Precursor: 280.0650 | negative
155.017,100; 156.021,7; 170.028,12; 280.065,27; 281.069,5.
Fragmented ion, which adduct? [M-H]-
Formula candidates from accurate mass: C13H15NO4S (+0.3 ppm), C5H15Cl2F2N7 (-4.0 ppm), C8H15F4NO3S (+5.0 ppm); 32 CHNOPSFCl formulas within 10 ppm
Proposed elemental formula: C13H15NO4S
Top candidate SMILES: C#CCCC(NS(=O)(=O)c1ccc(C)cc1)C(=O)O
Which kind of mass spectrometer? Bruker timsTOF Pro 2
Which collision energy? 20 eV
CCS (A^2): 165.0
